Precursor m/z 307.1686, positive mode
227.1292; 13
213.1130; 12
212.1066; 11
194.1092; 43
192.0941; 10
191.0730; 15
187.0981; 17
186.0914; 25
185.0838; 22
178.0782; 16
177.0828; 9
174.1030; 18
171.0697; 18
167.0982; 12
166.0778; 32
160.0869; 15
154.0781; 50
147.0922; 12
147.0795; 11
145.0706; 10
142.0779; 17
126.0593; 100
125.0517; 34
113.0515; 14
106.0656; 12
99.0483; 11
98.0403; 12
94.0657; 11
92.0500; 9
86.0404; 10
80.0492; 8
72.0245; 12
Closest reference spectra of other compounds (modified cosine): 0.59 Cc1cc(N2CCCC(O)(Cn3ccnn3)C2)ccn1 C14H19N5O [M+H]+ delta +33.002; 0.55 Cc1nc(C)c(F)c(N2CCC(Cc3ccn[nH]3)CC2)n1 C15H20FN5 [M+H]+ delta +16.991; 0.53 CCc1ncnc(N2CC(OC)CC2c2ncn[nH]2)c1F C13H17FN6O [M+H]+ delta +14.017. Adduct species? [M+H]+. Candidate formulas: C16H22F4O (+2.1 ppm), C14H19FN6O (+2.9 ppm), C11H23FN6OS (-8.1 ppm); 25 CHNOPSFCl formulas within 10 ppm. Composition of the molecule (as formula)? C14H19FN6O. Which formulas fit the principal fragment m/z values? 194.1092 C10H13FN3+; 178.0782 C9H9FN3+; 174.1030 C10H12N3+; 166.0778 C8H9FN3+; 154.0781 C7H9FN3+; 142.0779 C6H9FN3+; 126.0593 C6H7FN2+; 125.0517 C6H6FN2+. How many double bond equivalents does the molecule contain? 8. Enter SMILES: COC1CN(c2nc(C)nc(C)c2F)CC1c1cn(C)nn1. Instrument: Bruker timsTOF Pro 2. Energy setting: 60 eV. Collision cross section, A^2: 172.1.
